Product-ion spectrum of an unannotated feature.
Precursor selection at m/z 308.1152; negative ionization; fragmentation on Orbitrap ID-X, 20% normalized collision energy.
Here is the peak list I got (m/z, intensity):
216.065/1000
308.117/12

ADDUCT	[M-H]-
FORMULA	C16H15N5O2
SMILES	Cn1nncc1C(=O)Nc1ccc(OCc2ccncc2)cc1
